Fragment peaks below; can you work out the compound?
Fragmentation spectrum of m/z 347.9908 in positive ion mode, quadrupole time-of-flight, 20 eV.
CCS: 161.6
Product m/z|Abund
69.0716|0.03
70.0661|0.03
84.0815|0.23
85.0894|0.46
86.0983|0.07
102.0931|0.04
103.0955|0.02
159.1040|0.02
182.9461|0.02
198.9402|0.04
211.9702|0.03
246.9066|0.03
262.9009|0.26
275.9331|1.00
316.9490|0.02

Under [M+H]+, neutral M equals 347.9908 - 1.0073 = 346.9835 Da.
Elemental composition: C12H14BrNO4S, +2.4 ppm, RDBE 6.
Product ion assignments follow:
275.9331 C8H7BrNO3S+, loss of C4H8O
262.9009 C7H4BrO4S+, loss of C5H11N
198.9402 C7H4BrO2+, loss of C5H11NO2S
86.0983 C5H12N+, loss of C7H3BrO4S
85.0894 C5H11N+, loss of C7H4BrO4S
84.0815 C5H10N+, loss of C7H5BrO4S
69.0716 C5H9+, loss of C7H6BrNO4S
Putative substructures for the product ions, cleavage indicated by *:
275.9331 *C(=O)c1ccc(Br)cc1S(=O)(=O)N(*)C
262.9009 *S(=O)(=O)c1cc(Br)ccc1C(=O)O
198.9402 *c1cc(Br)ccc1C(=O)O
86.0983 *N(C)CC(=C)C
The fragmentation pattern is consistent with O=C(O)c1ccc(Br)cc1S(=O)(=O)N(C)CC(=C)C, formula C12H14BrNO4S.
